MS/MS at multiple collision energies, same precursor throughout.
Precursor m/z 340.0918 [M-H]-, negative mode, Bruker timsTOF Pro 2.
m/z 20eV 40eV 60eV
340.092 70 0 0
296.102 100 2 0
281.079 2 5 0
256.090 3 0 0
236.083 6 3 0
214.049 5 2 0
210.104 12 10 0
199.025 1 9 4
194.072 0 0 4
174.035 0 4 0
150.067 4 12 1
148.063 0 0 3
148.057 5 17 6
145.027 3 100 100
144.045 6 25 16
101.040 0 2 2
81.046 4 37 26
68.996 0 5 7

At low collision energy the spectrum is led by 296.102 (C14H13F3N3O-); at high energy, 145.027 (C7H4F3-) takes over.
Fragments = 296.102 C14H13F3N3O-, 150.067 C7H8N3O-, 148.057 C9H7FN-, 145.027 C7H4F3-, 144.045 C9H6NO-, 81.046 C4H5N2-
Formula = C15H14F3N3O3
Smiles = c1nn(C)c(C(=O)NC(C)c2ccccc2C(F)(F)F)c1C(=O)O
